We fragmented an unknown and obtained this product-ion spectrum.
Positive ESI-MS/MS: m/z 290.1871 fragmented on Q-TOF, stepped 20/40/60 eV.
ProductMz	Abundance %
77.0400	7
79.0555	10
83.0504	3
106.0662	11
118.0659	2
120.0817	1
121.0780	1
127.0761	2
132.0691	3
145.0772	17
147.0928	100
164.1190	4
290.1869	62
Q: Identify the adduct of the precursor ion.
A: [M+H]+
Q: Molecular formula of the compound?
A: C16H23N3O2
Q: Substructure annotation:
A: amide, pyrimidine
Q: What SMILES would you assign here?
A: Cc1ncc2c(n1)CCCC2NC(=O)CC1CCOCC1
